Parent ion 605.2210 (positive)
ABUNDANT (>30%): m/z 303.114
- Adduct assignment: [2M+H]+
- What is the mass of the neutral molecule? 302.1067
- Determine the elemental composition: C16H15FN2O3
- Annotation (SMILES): CNC(=O)c1cc(NC(=O)Cc2cccc(O)c2)ccc1F
- Which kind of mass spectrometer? Bruker timsTOF Pro 2
- Energy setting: 20 eV
- CCS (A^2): 227.2
